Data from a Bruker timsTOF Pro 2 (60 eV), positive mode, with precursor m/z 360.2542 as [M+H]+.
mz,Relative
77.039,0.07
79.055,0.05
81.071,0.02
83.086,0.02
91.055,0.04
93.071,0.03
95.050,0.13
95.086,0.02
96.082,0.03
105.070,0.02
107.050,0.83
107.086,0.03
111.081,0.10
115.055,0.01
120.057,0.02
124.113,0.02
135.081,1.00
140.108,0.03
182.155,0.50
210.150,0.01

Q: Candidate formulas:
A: C22H33NO3 (+2.4 ppm), C20H35F2NS (+3.1 ppm), C20H30FN5 (-4.5 ppm), C19H35ClFN3 (-9.5 ppm); 15 CHNOPSFCl formulas within 10 ppm
Q: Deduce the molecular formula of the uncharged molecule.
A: C22H33NO3
Q: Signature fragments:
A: 77.039 = phenyl
Q: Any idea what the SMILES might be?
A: CC(C)COc1ccc(C(C)(C)C(=O)N2CCC3(CCCOC3)C2)cc1
